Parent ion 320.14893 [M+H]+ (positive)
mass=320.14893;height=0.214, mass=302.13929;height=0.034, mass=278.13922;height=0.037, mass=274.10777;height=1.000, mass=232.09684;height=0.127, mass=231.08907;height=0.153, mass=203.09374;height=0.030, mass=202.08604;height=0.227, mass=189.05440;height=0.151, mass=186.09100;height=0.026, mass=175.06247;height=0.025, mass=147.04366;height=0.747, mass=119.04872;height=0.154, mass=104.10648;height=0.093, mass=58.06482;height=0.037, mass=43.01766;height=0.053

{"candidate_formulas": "C17H21NO5 (-1.0 ppm), C9H23ClFN5O4 (-1.9 ppm), C10H21N7O3S (-3.1 ppm); 19 CHNOPSFCl formulas within 5 ppm", "formula": "C17H21NO5", "precursor_ion": "C17H22NO5+", "fragments": "274.10777 C15H16NO4+; 231.08907 C13H13NO3+; 202.08604 C12H12NO2+; 147.04366 C9H7O2+; 119.04872 C8H7O+", "smiles": "O=C(C)C1=C(O)C(=O)N(CCCOCC)C1c1ccc(O)cc1", "instrument": "Orbitrap ID-X", "collision_energy": "stepped or merged NCE 15/20/30/60"}
